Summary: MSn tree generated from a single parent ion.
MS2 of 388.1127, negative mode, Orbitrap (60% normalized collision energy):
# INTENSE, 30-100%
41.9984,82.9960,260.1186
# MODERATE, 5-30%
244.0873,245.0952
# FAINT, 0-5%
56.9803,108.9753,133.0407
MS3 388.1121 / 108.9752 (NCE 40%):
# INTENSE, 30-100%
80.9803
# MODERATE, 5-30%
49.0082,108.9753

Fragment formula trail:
C22H18N3O2S-, minus C17H17N3O gives C5HOS-
What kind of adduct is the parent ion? [M-H]-. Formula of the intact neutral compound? C22H19N3O2S. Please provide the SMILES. CC(C)c1ccc(NC(=O)c2cccs2)c(-c2nc3ccccc3[nH]c2=O)c1.
